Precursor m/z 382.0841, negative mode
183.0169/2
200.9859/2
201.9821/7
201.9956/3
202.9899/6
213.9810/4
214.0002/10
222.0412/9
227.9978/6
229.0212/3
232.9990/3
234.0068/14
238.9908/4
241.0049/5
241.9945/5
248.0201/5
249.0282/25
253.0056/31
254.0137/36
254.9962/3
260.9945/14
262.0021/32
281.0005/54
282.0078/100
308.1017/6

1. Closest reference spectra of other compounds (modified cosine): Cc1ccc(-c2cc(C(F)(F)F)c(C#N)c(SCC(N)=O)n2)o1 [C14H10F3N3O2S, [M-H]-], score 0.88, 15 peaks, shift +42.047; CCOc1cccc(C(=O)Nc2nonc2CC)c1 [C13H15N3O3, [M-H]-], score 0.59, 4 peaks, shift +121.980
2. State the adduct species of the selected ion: [M-H]-
3. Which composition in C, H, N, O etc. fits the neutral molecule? C17H16F3N3O2S
4. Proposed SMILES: CCCNC(=O)CSc1nc(-c2ccc(C)o2)cc(C(F)(F)F)c1C#N
5. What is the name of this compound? 2-{[3-cyano-6-(5-methylfuran-2-yl)-4-(trifluoromethyl)pyridin-2-yl]sulfanyl}-N-propylacetamide
6. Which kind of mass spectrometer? Bruker timsTOF Pro 2
7. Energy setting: 40 eV
8. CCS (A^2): 181.9
